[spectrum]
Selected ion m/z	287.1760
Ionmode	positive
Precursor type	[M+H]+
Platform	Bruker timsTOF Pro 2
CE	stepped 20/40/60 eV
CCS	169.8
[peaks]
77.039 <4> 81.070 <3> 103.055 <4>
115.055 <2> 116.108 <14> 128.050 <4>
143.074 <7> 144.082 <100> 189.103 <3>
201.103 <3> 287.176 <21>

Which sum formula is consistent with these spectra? C17H22N2O2. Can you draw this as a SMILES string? C(CC1CCCO1)NC(=O)Cc1cn(C)c2ccccc12.
